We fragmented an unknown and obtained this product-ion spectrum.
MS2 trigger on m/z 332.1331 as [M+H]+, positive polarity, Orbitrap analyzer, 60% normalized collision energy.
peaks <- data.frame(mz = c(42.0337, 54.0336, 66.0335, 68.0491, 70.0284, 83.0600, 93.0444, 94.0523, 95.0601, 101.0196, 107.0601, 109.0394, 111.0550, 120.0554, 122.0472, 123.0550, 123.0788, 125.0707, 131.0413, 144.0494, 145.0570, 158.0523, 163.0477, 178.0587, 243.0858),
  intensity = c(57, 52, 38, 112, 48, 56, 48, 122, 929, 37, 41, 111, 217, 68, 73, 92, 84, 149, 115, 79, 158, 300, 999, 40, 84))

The [M+H]+ assignment implies a neutral mass of 332.1331 - 1.0073 = 331.1258 Da.
Mass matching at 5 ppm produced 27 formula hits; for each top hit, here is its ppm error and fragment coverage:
C13H16F3N5O2 +0.6 ppm, 100%
C14H20F2N3O2P -0.9 ppm, 100%
C11H21N7OS2 +2.8 ppm, 91%
C10H17F4N5O3 -2.8 ppm, 84%
C11H21F3N3O3P -4.3 ppm, 82%
Equal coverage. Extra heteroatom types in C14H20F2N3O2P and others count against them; C13H16F3N5O2 stands (+0.6 ppm, RDBE 7).
The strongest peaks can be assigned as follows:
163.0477 C6H6F3N2+, loss of C7H11N3O2
158.0523 C6H6F2N3+, loss of C7H11FN2O2
145.0570 C6H7F2N2+, loss of C7H10FN3O2
131.0413 C5H5F2N2+, loss of C8H12FN3O2
125.0707 C6H9N2O+, loss of C7H8F3N3O
123.0550 C6H7N2O+, loss of C7H10F3N3O
111.0550 C5H7N2O+, loss of C8H10F3N3O
109.0394 C5H5N2O+, loss of C8H12F3N3O
95.0601 C5H7N2+, loss of C8H10F3N3O2
Final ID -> COC(C(=O)NCc1cc(C(F)(F)F)nn1C)c1cnn(C)c1 | C13H16F3N5O2
